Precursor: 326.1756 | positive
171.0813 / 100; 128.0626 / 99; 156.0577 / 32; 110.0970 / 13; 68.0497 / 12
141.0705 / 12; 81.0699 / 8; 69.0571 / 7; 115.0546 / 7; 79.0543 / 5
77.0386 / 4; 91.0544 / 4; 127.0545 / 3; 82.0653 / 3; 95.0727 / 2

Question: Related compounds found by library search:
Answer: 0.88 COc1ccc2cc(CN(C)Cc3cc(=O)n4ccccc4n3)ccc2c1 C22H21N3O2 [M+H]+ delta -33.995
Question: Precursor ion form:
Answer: [M+H]+
Question: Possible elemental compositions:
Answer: C20H23NO3 (+1.6 ppm), C18H25F2NS (+2.3 ppm), C11H28N5O2PS (-5.6 ppm), C15H32ClNS2 (+5.7 ppm), C13H28NO6P (+8.9 ppm); 30 CHNOPSFCl formulas within 10 ppm
Question: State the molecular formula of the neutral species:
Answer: C20H23NO3
Question: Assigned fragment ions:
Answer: 171.0813 C12H11O+, 156.0577 C11H8O+, 128.0626 C10H8+
Question: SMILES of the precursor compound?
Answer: COc1ccc2cccc(CC(=O)N3CCC(O)(C4CC4)C3)c2c1
Question: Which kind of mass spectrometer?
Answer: Bruker timsTOF Pro 2
Question: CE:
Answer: 60 eV
Question: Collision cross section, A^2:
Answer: 179.1
